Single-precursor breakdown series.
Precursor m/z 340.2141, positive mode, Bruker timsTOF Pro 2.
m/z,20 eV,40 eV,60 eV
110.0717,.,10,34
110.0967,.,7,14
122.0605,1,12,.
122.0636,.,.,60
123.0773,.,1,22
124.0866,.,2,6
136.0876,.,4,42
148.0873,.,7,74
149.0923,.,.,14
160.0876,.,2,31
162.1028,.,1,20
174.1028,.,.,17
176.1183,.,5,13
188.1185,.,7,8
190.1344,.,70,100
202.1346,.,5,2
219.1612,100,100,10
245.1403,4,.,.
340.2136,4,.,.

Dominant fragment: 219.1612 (C12H19N4+) at low energy, 190.1344 (C11H16N3+) at high energy.
{"adduct": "[M+H]+", "fragments": "219.1612 C12H19N4+, 190.1344 C11H16N3+, 176.1183 C10H14N3+, 174.1028 C10H12N3+, 162.1028 C9H12N3+, 160.0876 C9H10N3+, 148.0873 C8H10N3+, 136.0876 C7H10N3+", "formula": "C19H25N5O", "smiles": "Cc1cc(C)c(C(=O)N2CC(c3nc(C4CC4)n[nH]3)C(C3CC3)C2)[nH]1"}
